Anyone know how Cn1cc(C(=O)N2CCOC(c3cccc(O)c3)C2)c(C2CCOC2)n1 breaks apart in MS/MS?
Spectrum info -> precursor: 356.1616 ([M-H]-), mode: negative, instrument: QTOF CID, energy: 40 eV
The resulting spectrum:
less abundant (5-30%)	107.0502 [C7H7O-], 121.0296 [C7H5O2-], 121.0766 [C7H9N2-], 160.0764 [C10H10NO-], 269.1302 [C16H17N2O2-]
abundant (30-100%)	135.0449 [C8H7O2-], 151.0873 [C8H11N2O-], 195.0776 [C9H11N2O3-]
CCS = 198.7
